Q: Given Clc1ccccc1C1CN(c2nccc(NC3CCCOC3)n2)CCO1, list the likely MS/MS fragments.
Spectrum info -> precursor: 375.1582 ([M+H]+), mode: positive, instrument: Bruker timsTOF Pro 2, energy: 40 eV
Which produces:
Big peaks, >30% | 137.0827 [C6H9N4+] / 221.1401 [C11H17N4O+] / 375.1597 [C19H24ClN4O2+]
Mid-size peaks, 5-30% | 273.0913 / 291.1017 [C14H16ClN4O+] / 331.1334 [C17H20ClN4O+] / 357.1493 [C19H22ClN4O+]
Ion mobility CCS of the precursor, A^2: 191.8
